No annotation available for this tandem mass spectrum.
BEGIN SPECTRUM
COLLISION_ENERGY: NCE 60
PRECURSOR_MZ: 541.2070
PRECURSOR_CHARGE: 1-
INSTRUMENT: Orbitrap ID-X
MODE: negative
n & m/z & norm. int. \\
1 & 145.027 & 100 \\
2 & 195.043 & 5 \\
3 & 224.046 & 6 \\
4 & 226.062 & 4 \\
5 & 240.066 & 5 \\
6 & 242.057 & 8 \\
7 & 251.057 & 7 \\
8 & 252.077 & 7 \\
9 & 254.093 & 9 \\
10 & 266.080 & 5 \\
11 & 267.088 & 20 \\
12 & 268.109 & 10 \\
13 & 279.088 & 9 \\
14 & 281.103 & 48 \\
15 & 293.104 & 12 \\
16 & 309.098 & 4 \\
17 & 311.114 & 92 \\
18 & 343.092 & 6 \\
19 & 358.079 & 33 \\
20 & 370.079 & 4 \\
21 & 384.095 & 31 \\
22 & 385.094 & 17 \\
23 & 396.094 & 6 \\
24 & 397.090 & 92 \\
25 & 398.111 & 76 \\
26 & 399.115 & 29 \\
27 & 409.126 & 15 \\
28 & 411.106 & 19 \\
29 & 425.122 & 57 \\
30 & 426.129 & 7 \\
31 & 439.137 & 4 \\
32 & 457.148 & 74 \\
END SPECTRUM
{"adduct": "[M-H]-", "formula": "C28H29F3N4O4", "smiles": "O(c1ncc(-c2cc(NC(=O)c3cccc(C(F)(F)F)c3)cnc2C)cc1N1CCOCC1)C1CCOCC1"}
